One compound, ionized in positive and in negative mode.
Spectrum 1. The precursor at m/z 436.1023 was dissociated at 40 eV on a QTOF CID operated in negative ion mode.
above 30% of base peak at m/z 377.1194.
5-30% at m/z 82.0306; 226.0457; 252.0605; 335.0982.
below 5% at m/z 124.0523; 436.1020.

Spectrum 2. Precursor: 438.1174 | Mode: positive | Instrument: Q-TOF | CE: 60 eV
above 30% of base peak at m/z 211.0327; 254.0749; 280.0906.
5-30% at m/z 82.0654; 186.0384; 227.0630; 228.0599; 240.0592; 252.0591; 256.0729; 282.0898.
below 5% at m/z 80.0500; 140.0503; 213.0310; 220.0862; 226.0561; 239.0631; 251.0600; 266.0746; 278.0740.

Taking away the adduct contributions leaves 437.1096 from 436.1023 as [M-H]-, 437.1101 from 438.1174 as [M+H]+.
From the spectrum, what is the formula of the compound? C20H19N7OS2. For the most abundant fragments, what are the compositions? from the [M+H]+ precursor, 280.0906 C16H14N3S+, 254.0749 C14H12N3S+, 252.0591 C14H10N3S+, 228.0599 C12H10N3S+, 211.0327 C12H7N2S+. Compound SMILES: O=C(CN1CCN(c2ncnc3sc(-c4ccccc4)cc23)CC1)Nc1nncs1.
